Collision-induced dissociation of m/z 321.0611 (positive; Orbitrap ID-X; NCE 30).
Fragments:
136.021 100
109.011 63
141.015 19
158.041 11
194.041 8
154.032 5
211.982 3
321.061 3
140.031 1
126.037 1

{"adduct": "[M+H]+", "formula": "C14H10F2N4OS", "groups": "amide, benzene ring, thiophene, aryl fluoride", "smiles": "O=C(NCc1cn(-c2ccsc2)nn1)c1c(F)cccc1F"}
